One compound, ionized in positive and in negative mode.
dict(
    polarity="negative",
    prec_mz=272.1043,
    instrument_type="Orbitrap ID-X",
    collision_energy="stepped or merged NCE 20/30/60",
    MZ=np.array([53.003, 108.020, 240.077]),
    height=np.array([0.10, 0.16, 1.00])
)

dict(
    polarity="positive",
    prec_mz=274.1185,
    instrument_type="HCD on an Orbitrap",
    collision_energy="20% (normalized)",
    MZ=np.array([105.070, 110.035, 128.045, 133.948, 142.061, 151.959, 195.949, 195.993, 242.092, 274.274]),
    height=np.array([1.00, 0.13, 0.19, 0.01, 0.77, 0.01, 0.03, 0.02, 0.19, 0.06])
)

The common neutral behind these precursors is 273.1116 from 272.1043 as [M-H]-, 273.1112 from 274.1185 as [M+H]+.
Formula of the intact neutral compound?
C14H15N3O3
Q: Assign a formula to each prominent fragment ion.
from the [M-H]- precursor, 240.077 C13H10N3O2-; 108.020 C4H2N3O-; 53.003 C3HO-
Identify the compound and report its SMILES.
COC(=O)c1[nH]ncc1NC(=O)C(C)c1ccccc1
